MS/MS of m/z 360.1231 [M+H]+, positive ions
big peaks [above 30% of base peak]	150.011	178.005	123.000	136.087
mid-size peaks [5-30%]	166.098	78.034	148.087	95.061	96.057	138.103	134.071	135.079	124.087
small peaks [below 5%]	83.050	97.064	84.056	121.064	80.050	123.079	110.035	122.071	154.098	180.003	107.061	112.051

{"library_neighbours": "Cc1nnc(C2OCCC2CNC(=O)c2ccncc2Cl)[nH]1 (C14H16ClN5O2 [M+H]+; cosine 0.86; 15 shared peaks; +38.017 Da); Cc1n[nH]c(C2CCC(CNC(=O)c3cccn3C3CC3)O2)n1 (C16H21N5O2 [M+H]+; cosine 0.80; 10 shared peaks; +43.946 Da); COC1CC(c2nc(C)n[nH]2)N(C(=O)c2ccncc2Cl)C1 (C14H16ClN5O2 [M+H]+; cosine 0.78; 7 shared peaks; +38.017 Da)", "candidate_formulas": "C16H23Cl2N3O2 (-2.5 ppm), C17H18ClN5O2 (+2.6 ppm), C12H19Cl2N9 (+4.9 ppm); 88 CHNOPSFCl formulas within 10 ppm", "formula": "C17H18ClN5O2", "precursor_ion": "C17H19ClN5O2+", "fragments": "178.005 C9H5ClNO+, 150.011 C8H5ClN+, 136.087 C7H10N3+", "rdbe": "11", "groups": "amide, benzene ring, indole, aryl chloride", "smiles": "Cc1nnc(C2OCCC2CNC(=O)c2[nH]c3ccccc3c2Cl)[nH]1", "instrument": "Bruker timsTOF Pro 2", "collision_energy": "60 eV", "ccs": "186.6"}
